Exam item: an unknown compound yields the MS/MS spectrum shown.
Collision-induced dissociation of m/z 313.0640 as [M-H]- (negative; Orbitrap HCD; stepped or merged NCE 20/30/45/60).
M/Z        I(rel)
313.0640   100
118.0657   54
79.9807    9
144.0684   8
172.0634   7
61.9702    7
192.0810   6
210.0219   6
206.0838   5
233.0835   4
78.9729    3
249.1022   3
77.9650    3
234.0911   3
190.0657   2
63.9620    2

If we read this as [M-H]-, the neutral should be 313.0640 + 1.0073 = 314.0713 Da.
Within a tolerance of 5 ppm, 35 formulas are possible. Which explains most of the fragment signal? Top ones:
C10H15N6O2PS -0.7 ppm, 90%
C16H14N2O3S -3.9 ppm, 100%
C8H16ClFN6O2S -4.9 ppm, 93%
We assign C16H14N2O3S, which fits the MS/MS peaks best (-3.9 ppm; RDBE = 11).
Formulas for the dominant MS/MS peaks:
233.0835 C16H11NO-, loss of H2NO2S
192.0810 C14H10N-, loss of C2H3NO3S
118.0657 C8H8N-, loss of C8H5NO3S
79.9807 H2NO2S-, loss of C16H11NO
61.9702 NOS-, loss of C16H13NO2
Product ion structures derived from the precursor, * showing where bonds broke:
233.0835 *c1ccc(-c2c(-c3ccccc3)noc2C)cc1
79.9807 *S(N)(=O)=O
Our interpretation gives Valdecoxib (C16H14N2O3S): c1cc(-c2c(-c3ccccc3)noc2C)ccc1S(N)(=O)=O
